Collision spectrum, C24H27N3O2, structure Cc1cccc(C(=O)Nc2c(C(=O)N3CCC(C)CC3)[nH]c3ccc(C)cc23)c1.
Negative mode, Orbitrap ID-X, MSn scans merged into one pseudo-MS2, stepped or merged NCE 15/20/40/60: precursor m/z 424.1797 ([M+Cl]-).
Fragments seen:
116.0501 181 C8H6N-
130.0657 44 C9H8N-
155.0609 25 C10H7N2-
170.0478 129
171.0557 143 C10H7N2O-
172.0397 69
245.1073 86
260.0942 63
261.1022 50 C17H13N2O-
262.1099 65
289.0969 999 C18H13N2O2-
388.2009 325 C24H26N3O2-
